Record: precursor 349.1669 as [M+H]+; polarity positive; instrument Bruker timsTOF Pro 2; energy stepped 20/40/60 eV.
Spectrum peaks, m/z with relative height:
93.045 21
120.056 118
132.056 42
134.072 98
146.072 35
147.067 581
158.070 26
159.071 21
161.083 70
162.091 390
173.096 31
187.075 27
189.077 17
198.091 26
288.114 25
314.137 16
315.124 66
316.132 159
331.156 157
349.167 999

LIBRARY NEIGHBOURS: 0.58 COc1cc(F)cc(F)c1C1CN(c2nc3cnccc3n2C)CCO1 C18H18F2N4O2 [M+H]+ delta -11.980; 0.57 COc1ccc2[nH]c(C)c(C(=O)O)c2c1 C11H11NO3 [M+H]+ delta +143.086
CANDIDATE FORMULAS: C16H29Cl2F3 (-0.6 ppm), C20H20N4O2 (+2.9 ppm), C17H26F2O3S (+7.3 ppm), C12H27ClF2N4OS (+9.8 ppm); 60 CHNOPSFCl formulas within 10 ppm
FORMULA: C20H20N4O2
PRECURSOR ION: C20H21N4O2+
FRAGMENTS: 331.156 C20H19N4O+, 316.132 C19H16N4O+, 315.124 C19H15N4O+, 162.091 C10H12NO+, 161.083 C8H9N4+, 147.067 C7H7N4+, 134.072 C7H8N3+, 120.056 C6H6N3+
NEUTRAL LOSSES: H2O (water) to 331.156
RDBE: 13
GROUPS: amide; benzene ring; pyridine; furan; imidazole
SMILES: c1(C)c(C(=O)NCc2nc3ccncc3n2C)oc2c(C)ccc(C)c12
